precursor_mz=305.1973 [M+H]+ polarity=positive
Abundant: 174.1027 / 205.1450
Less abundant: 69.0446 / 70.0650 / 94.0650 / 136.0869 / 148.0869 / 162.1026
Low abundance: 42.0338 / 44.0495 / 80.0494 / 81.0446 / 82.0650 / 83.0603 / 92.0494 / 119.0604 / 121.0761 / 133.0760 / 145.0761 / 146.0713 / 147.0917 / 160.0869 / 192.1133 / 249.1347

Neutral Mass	304.1899
Candidate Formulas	C16H24N4O2 (+0.3 ppm), C16H32OS2 (+1.9 ppm), C9H24N10S (-1.9 ppm), C11H25ClN8 (+3.1 ppm), C11H24F4N4O (+4.6 ppm); 7 CHNOPSFCl formulas within 5 ppm
Formula	C16H24N4O2
Fragments	205.1450 C11H17N4+; 174.1027 C10H12N3+; 162.1026 C9H12N3+; 160.0869 C9H10N3+; 148.0869 C8H10N3+; 136.0869 C7H10N3+; 94.0650 C6H8N+; 70.0650 C4H8N+
Smiles	CN(C(=O)OC(C)(C)C)C1CN(c2cc3c(nn2)CCC3)C1
Instrument	Orbitrap ID-X
Collision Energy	60% (normalized)
